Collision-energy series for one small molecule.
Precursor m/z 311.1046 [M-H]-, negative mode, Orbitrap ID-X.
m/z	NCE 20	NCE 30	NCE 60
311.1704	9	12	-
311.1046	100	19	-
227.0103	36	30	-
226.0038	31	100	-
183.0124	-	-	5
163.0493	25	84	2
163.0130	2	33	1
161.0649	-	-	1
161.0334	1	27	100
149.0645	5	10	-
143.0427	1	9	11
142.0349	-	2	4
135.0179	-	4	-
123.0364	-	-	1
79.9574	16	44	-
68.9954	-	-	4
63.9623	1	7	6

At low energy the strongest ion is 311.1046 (C12H18F3N2O2S-), but at high energy 161.0334 (C6H4F3N2-) outgrows it.
1. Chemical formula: C12H19F3N2O2S
2. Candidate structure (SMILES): C(C)(C)(C(C)C)S(=O)(=O)Cc1cc(C(F)(F)F)nn1C
